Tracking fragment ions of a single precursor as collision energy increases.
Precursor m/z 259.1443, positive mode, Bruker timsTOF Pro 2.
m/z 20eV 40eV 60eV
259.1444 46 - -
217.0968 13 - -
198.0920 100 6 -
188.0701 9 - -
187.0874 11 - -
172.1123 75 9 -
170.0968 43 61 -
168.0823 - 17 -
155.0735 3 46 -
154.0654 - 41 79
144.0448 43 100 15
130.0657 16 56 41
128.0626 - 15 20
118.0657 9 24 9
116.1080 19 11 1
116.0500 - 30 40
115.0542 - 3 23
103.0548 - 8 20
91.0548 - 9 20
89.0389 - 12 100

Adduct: [M+H]+
Fragments: 217.0968 C12H13N2O2+, 198.0920 C13H12NO+, 187.0874 C11H11N2O+, 172.1123 C12H14N+, 170.0968 C12H12N+, 168.0823 C12H10N+, 155.0735 C11H9N+, 154.0654 C11H8N+
Formula: C15H18N2O2
Smiles: O=C(NCCO)c1cc2ccccc2n1CC1CC1
